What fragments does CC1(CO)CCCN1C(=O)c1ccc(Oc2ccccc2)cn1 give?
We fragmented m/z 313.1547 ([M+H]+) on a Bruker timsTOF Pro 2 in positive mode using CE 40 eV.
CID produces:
98.0969/10 "C6H12N+" | 115.0547/19 | 142.0656/6 "C10H8N+" | 170.0607/100 "C11H8NO+" | 188.0710/9 "C11H10NO2+" | 198.0554/11 "C12H8NO2+"
